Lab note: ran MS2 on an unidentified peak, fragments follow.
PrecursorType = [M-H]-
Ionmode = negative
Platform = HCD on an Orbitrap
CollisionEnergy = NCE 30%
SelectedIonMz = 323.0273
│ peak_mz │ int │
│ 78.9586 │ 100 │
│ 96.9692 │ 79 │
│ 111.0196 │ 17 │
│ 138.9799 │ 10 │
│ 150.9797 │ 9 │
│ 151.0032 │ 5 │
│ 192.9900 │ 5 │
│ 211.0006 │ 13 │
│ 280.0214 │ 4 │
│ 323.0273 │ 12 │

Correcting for [M-H]-, the parent compound comes out at 323.0273 + 1.0073 = 324.0346 Da.
Of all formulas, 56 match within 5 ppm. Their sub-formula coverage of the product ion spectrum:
C10H14FN2O5PS +0.2 ppm, 91%
C11H14ClFN2O4S -0.3 ppm, 91%
C9H16ClF2O6P +1.4 ppm, 89%
C8H12ClF3N2O6 +3.0 ppm, 89%
C9H13N2O9P -4.0 ppm, 100%
Top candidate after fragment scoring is C9H13N2O9P at -4.0 ppm with RDBE 5.
Consistent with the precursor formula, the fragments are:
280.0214 C8H11NO8P-, loss of CHNO
211.0006 C5H8O7P-, loss of C4H4N2O2
192.9900 C5H6O6P-, loss of C4H6N2O3
150.9797 C3H4O5P-, loss of C6H8N2O4
138.9799 C2H4O5P-, loss of C7H8N2O4
111.0196 C4H3N2O2-, loss of C5H9O7P
96.9692 H2O4P-, loss of C9H10N2O5; dihydrogen phosphate
78.9586 O3P-, loss of C9H12N2O6; metaphosphate
It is Uridine 5'-monophosphate, C9H13N2O9P; SMILES string P(=O)(O)(O)OCC1OC(n2ccc(=O)[nH]c2=O)C(O)C1O.
NP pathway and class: Carbohydrates / Nucleosides
Anyone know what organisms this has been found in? Homo sapiens, Caenorhabditis elegans and others
